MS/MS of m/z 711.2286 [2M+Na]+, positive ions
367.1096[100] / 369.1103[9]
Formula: C18H20N2O3S
Instrument: Bruker timsTOF Pro 2
Collision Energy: 20/40/60 eV combined
Ccs: 262.8
